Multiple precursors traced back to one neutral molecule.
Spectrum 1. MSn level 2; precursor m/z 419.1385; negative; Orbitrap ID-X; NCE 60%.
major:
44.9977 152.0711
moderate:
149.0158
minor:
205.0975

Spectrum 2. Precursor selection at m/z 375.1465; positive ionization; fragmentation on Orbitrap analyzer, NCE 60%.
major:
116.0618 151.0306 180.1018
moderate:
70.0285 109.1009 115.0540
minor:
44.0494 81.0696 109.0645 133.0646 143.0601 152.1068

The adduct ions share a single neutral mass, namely 374.1403 from 419.1385 as [M+HCOO]-, 374.1392 from 375.1465 as [M+H]+.
1. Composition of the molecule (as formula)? C20H23ClN2O3
2. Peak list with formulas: from the [M+HCOO]- precursor, 152.0711 C8H10NO2-; 149.0158 C9H6Cl-
3. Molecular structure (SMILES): CC(C(=O)NC1CCc2cc(Cl)ccc21)N1C(=O)C2CCCCC2C1=O
